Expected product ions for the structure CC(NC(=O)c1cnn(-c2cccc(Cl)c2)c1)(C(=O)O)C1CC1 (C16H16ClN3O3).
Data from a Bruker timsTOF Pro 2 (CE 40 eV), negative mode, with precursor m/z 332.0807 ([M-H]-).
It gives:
[108.081,3] [126.012,48] [141.046,7][C9H5N2-] [150.012,90] [176.083,14][C9H10N3O-]
[177.023,100][C9H6ClN2-] [191.002,7] [192.010,2] [193.018,2] [203.002,2][C10H4ClN2O-]
[261.079,9]
